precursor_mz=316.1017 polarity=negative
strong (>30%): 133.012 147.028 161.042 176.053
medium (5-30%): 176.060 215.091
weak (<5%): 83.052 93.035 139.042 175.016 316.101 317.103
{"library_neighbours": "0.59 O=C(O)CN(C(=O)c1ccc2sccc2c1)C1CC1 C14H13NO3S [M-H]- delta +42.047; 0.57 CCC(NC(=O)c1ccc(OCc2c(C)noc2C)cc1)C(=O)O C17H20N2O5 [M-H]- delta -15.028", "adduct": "[M-H]-", "neutral_mass": "317.1086", "candidate_formulas": "C15H13F2N5O (+0.5 ppm), C17H19NO3S (+1.3 ppm), C11H24ClNO5S (+8.2 ppm); 48 CHNOPSFCl formulas within 10 ppm", "formula": "C17H19NO3S", "smiles": "c12ccccc1scc2CN(C)C(=O)C1CCC(C(=O)O)C1", "name": "rac-(1R,3S)-3-{[(1-benzothiophen-3-yl)methyl](methyl)carbamoyl}cyclopentane-1-carboxylic acid", "instrument": "Bruker timsTOF Pro 2", "collision_energy": "40 eV", "ccs": "176.7"}
